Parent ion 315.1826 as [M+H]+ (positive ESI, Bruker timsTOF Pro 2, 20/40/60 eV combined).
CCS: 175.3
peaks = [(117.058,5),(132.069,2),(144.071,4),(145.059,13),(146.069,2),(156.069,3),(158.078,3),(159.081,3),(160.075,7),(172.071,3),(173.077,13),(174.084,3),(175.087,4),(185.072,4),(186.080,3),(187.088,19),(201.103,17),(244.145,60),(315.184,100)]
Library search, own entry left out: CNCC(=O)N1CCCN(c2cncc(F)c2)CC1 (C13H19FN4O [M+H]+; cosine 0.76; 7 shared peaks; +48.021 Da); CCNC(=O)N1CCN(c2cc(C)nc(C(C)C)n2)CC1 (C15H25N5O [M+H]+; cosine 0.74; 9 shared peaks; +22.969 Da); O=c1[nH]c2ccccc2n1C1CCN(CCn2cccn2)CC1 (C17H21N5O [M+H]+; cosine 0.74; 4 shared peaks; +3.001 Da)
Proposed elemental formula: C17H22N4O2
Connectivity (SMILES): c1(OC)ccc2nccc(N3CCN(C(=O)NCC)CC3)c2c1
